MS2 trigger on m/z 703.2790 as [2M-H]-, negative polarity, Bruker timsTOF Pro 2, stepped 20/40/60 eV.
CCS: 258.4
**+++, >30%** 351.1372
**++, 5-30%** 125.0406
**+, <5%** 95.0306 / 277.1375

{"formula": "C17H21FN2O5", "smiles": "COc1cccc(F)c1C(=O)N1CCN(C2(C(=O)O)CCOC2)CC1", "name": "3-[4-(2-fluoro-6-methoxybenzoyl)piperazin-1-yl]oxolane-3-carboxylic acid"}
